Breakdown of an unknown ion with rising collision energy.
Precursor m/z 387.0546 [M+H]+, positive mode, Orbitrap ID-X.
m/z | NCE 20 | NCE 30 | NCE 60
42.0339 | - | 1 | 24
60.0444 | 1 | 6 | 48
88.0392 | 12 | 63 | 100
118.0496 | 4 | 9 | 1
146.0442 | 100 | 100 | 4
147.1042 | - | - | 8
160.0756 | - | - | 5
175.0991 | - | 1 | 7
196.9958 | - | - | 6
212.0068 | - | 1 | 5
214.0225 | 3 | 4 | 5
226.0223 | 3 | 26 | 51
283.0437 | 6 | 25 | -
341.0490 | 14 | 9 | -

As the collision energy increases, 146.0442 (C5H8NO4+) gives way to 88.0392 (C3H6NO2+) as the dominant ion.
1. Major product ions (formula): 341.0490 C14H18BrN2O3+; 283.0437 C12H16BrN2O+; 226.0223 C10H13BrN+; 146.0442 C5H8NO4+; 88.0392 C3H6NO2+; 60.0444 C2H6NO+; 42.0339 C2H4N+
2. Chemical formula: C15H19BrN2O5
3. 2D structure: Cc1cc(C)c(NC(=O)CN(CC(=O)O)CC(=O)O)c(C)c1Br
4. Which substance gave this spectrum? Mebrofenin
